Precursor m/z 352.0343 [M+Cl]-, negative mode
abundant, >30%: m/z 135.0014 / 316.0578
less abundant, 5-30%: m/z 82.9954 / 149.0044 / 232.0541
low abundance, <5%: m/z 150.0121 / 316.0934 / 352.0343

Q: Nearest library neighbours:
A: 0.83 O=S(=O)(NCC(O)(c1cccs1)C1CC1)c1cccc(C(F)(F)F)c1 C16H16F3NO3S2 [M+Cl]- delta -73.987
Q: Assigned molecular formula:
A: C15H15N3OS2
Q: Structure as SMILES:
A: OC(CNc1nc2cnccc2s1)(c1cccs1)C1CC1
Q: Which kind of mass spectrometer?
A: Orbitrap ID-X
Q: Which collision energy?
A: NCE 15/20/60 merged
